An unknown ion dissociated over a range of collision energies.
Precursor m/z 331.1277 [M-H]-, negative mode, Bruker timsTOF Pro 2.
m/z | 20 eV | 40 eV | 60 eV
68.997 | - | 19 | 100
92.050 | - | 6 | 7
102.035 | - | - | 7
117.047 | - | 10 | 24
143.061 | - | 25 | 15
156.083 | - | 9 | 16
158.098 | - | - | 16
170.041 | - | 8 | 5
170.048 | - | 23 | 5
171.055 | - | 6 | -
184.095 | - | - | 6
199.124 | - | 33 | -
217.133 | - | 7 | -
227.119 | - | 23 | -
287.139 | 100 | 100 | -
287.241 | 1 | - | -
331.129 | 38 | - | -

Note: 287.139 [C14H18F3N2O-] is the top peak at low CE, replaced by 68.997 [CF3-] once the energy is high.
{"fragments": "287.139 C14H18F3N2O-, 227.119 C14H15N2O-, 199.124 C13H15N2-, 170.048 C10H6N2O-, 156.083 C8H11FNO-, 68.997 CF3-", "formula": "C15H19F3N2O3", "name": "6-methyl-5-[(1,1,1-trifluoro-4,4-dimethylpentan-2-yl)carbamoyl]pyridine-3-carboxylic acid", "smiles": "FC(F)(F)C(CC(C)(C)C)NC(=O)c1cc(C(=O)O)cnc1C"}
